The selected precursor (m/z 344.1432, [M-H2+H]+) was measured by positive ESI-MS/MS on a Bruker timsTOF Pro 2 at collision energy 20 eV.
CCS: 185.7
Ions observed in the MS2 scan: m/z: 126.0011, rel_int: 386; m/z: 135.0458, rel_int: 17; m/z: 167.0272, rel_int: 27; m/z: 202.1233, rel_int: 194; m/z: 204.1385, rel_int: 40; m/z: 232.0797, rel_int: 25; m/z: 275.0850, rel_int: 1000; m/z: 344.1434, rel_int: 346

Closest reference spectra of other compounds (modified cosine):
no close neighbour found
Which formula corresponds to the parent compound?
C18H23N3O2S
Write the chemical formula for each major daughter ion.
275.0850 C14H15N2O2S+; 202.1233 C13H16NO+; 126.0011 C5H4NOS+
Suggested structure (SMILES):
C(CN1CCCC1)(NC(=O)c1csnc1C)c1ccc(OC)cc1
Compound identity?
N-[1-(4-methoxyphenyl)-2-(pyrrolidin-1-yl)ethyl]-3-methyl-1,2-thiazole-4-carboxamide
